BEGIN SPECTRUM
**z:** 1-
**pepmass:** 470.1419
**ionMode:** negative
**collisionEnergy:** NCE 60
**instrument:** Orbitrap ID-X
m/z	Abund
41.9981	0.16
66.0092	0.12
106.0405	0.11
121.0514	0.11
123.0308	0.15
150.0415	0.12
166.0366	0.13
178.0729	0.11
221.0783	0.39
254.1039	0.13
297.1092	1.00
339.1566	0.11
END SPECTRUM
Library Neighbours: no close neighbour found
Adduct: [M-H]-
Formula: C20H21N7O7
Diagnostic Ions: 41.9981 = cyanate
Rdbe: 14
Smiles: O=c1nc(N)[nH]c2c1N1C(=O)N(c3ccc(C(=O)NC(CCC(=O)O)C(=O)O)cc3)CC1CN2
